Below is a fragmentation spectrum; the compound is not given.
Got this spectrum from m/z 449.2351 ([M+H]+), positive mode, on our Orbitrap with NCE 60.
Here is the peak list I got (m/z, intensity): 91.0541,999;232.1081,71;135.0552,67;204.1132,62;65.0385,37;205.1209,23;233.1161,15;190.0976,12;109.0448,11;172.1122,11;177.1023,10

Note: [M+H]+ assumed; M = 449.2351 - 1.0073 = 448.2278 Da.
Of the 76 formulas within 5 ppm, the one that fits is C26H29FN4O2 (+0.8 ppm, RDBE 14).
Subformula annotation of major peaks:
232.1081 C12H14N3O2+, loss of C14H16FN
204.1132 C11H14N3O+, loss of C15H16FNO
135.0552 C7H7N2O+, loss of C19H23FN2O
91.0541 C7H7+, loss of C19H23FN4O2; benzyl/tropylium
Structural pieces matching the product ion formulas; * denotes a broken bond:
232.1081 *C(=O)Cn1c(C(C)C)nc2c(c1=O)CCN(*)C2
91.0541 *Cc1ccccc1
All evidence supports C26H29FN4O2 with the connectivity c1ccc(CN2CCc3c(nc(C(C)C)n(CC(=O)NCc4ccc(F)cc4)c3=O)C2)cc1.
